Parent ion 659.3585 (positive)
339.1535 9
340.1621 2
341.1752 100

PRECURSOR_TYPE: [2M+Na]+
State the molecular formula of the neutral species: C17H23FN4O
What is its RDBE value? 8
Instrument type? Bruker timsTOF Pro 2
Which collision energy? 20/40/60 eV combined
Collision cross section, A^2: 250.7
